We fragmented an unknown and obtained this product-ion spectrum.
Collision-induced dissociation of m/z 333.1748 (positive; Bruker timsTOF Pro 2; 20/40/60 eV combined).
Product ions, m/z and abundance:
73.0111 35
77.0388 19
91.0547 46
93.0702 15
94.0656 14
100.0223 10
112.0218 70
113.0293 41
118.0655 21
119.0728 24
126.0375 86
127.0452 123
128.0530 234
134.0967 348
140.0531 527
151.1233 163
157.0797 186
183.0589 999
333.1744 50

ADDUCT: [M+H]+
FORMULA: C17H24N4OS
NAME: 1-{[3-(dimethylamino)phenyl]methyl}-3-[2-(4-methyl-1,3-thiazol-2-yl)propyl]urea
SMILES: Cc1csc(C(C)CNC(=O)NCc2cccc(N(C)C)c2)n1
